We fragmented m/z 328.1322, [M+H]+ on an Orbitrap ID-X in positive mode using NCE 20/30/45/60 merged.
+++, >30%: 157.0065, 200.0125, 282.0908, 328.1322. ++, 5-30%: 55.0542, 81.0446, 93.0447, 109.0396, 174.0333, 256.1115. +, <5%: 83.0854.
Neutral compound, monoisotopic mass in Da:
327.1253
Composition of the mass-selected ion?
C14H22N3O4S+
Which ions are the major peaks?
282.0908 C12H16N3O3S+; 200.0125 C6H6N3O3S+; 174.0333 C5H8N3O2S+; 157.0065 C5H5N2O2S+; 55.0542 C4H7+
Formula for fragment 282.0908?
C12H16N3O3S+
Losses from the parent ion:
C2H6O (ethanol) to 282.0908
Best-fit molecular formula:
C14H21N3O4S
Unsaturation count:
6
Anyone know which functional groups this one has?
aniline nitrogen; sulfonamide; carbamate; pyridine
Top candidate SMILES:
CCOC(=O)NS(=O)(=O)c1cnccc1NC1CCCCC1
